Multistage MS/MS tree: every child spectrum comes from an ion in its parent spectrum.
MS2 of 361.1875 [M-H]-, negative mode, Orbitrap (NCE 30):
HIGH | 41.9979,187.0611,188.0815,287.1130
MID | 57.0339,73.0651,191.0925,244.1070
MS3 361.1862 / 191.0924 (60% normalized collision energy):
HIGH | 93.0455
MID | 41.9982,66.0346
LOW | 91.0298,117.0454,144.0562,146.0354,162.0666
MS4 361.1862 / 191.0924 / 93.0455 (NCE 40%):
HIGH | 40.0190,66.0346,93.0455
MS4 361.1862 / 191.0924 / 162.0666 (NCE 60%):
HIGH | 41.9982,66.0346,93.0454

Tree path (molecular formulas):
C18H25N4O4-, minus C9H14O3 gives C9H11N4O-, minus C4H6N2O gives C5H5N2-
C18H25N4O4-, minus C9H14O3 gives C9H11N4O-, minus CH3N gives C8H8N3O-
{"formula": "C18H26N4O4", "smiles": "CC(C)C(=O)Nc1ncccc1C(=O)NC1CN(C(=O)OC(C)(C)C)C1"}
